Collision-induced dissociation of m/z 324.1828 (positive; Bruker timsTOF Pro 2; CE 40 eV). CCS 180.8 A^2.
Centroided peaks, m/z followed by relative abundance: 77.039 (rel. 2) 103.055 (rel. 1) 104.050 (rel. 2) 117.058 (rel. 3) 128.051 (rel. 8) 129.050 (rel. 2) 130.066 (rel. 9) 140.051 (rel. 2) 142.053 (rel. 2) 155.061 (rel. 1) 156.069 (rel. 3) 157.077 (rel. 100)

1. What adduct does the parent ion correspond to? [M+H]+
2. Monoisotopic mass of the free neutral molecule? 323.1746
3. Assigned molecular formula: C18H21N5O
4. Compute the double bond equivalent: 11
5. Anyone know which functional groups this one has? aniline nitrogen, benzene ring, pyrazole
6. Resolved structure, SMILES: c1ccc(-n2cc(Cn3nccc3NC3CCCOC3)cn2)cc1
